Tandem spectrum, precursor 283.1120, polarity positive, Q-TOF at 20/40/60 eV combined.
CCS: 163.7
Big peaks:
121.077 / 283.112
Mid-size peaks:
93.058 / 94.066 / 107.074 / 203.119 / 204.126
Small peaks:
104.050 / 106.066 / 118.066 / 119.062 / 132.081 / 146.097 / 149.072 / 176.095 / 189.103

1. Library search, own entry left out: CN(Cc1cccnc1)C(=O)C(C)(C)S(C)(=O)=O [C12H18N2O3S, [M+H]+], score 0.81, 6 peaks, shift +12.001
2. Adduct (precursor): [M+H]+
3. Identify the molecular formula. C13H18N2O3S
4. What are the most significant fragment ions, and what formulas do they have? 204.126 C12H16N2O+; 203.119 C12H15N2O+; 121.077 C7H9N2+; 107.074 C7H9N+; 106.066 C7H8N+; 94.066 C6H8N+; 93.058 C6H7N+
5. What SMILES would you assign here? C(=O)(NCc1ccncc1C)C1(S(C)(=O)=O)CCC1
6. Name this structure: 1-methanesulfonyl-N-[(3-methylpyridin-4-yl)methyl]cyclobutane-1-carboxamide
